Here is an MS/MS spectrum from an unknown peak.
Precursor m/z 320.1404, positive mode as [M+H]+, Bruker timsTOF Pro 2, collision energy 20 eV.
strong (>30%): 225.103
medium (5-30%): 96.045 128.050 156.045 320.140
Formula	C19H17N3O2
Smiles	O=C(c1nccc2ccccc12)N1CCC(Oc2ccncc2)C1
Name	1-[(3R)-3-(pyridin-4-yloxy)pyrrolidine-1-carbonyl]isoquinoline
